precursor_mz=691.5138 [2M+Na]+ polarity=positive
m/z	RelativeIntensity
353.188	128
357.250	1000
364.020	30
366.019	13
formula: C20H34N2O2
instrument: Bruker timsTOF Pro 2
collision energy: stepped 20/40/60 eV
ccs: 262.1
